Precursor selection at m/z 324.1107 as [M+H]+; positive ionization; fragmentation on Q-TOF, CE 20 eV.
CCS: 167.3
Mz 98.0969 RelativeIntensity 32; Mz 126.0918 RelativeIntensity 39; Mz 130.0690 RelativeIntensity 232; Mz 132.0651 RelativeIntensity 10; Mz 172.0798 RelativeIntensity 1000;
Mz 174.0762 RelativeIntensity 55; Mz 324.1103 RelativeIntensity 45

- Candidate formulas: C11H16F3N5OS (+2.0 ppm), C9H19ClN7O2P (+2.4 ppm), C21H13N3O (-7.5 ppm); 54 CHNOPSFCl formulas within 10 ppm
- What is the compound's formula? C11H16F3N5OS
- Which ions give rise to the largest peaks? 130.0690 C6H12NS+; 126.0918 C7H12NO+; 98.0969 C6H12N+
- Give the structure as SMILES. CC1CCCCN1C(=O)CSc1nnnn1CC(F)(F)F
